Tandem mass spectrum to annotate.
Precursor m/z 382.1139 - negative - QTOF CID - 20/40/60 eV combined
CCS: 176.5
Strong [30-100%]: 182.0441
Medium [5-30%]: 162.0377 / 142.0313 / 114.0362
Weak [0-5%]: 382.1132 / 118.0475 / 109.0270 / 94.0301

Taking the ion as [M-H]-, the neutral mass is 382.1139 + 1.0073 = 383.1212 Da.
formula_candidates=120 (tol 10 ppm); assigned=C16H16F3N5O3; error=+1.7 ppm; rdbe=10
Fragment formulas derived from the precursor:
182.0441 C6H7F3NO2-, loss of C10H8N4O
162.0377 C6H6F2NO2-, loss of C10H9FN4O
142.0313 C6H5FNO2-, loss of C10H10F2N4O
118.0475 C5H6F2N-, loss of C11H9FN4O3
Here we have (3S,4S)-1-{[(1-phenyl-1H-1,2,4-triazol-5-yl)methyl]carbamoyl}-4-(trifluoromethyl)pyrrolidine-3-carboxylic acid, C16H16F3N5O3, whose SMILES is O=C(O)C1CN(C(=O)NCc2ncnn2-c2ccccc2)CC1C(F)(F)F.
